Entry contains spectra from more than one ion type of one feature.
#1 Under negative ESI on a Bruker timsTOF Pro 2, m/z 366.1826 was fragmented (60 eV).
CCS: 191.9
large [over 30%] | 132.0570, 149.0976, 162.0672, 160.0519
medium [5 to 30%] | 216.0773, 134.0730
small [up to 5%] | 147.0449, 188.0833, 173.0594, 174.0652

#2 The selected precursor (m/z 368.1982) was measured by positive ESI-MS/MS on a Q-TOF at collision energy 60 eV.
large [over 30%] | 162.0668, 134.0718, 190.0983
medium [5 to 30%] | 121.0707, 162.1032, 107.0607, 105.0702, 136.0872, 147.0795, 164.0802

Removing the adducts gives 367.1899 from 366.1826 as [M-H]-; 367.1909 from 368.1982 as [M+H]+.
Formula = C21H25N3O3
Fragments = from the [M-H]- precursor, 216.0773 C11H10N3O2-, 162.0672 C8H8N3O-, 160.0519 C8H6N3O-, 149.0976 C10H13O-, 132.0570 C7H6N3-
Smiles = Cc1ccc(C(C)C)c(OC(C)C(=O)N2CC(=O)Nc3c(C)ccnc32)c1
Name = 8-methyl-4-{2-[5-methyl-2-(propan-2-yl)phenoxy]propanoyl}-1H,2H,3H,4H-pyrido[2,3-b]pyrazin-2-one
